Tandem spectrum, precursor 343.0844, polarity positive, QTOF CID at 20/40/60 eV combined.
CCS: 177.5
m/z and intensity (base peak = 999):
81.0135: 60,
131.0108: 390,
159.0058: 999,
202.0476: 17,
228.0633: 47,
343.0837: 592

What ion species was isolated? [M+H]+. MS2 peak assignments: 228.0633 C11H9F3NO+, 159.0058 C7H2F3O+, 131.0108 C6H2F3+. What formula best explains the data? C14H13F3N4OS. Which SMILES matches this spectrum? Cc1nsc(N2CCN(C(=O)c3cc(F)c(F)c(F)c3)CC2)n1.
